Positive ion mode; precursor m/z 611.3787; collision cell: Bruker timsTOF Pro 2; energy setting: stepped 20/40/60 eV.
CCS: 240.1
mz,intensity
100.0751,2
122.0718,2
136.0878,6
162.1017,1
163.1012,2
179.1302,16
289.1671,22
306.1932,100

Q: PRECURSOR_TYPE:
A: [2M+H]+
Q: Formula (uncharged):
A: C15H23N5O2
Q: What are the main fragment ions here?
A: 306.1932 C15H24N5O2+; 289.1671 C15H21N4O2+; 179.1302 C9H15N4+
Q: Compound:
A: 1-[(2R,5S)-5-[4-(pyrimidin-2-yl)-1,4-diazepane-1-carbonyl]oxolan-2-yl]methanamine
Q: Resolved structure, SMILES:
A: NCC1CCC(C(=O)N2CCCN(c3ncccn3)CC2)O1
